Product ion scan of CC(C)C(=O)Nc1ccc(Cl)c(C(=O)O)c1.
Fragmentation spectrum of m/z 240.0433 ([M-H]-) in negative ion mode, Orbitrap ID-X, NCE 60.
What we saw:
Product m/z,RA,assignment
110.0606,1.00,C6H8NO-
160.0761,0.33,C10H10NO-
90.0342,0.25,
